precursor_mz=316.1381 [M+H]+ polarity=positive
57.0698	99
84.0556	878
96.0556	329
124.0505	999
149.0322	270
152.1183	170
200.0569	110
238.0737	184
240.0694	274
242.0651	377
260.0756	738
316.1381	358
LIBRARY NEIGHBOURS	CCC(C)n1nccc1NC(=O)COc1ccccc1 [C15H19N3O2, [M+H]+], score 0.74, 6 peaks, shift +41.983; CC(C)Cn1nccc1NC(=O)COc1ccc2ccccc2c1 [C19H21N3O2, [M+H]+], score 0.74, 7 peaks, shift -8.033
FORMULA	C13H16F3N5O
FRAGMENTS	260.0756 C9H9F3N5O+; 242.0651 C9H7F3N5+; 124.0505 C5H6N3O+; 96.0556 C4H6N3+; 84.0556 C3H6N3+
DIAGNOSTIC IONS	57.0698 = butyl cation
SMILES	CCCCn1nccc1NC(=O)Cn1ccc(C(F)(F)F)n1
INSTRUMENT	Orbitrap ID-X
COLLISION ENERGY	NCE 30%
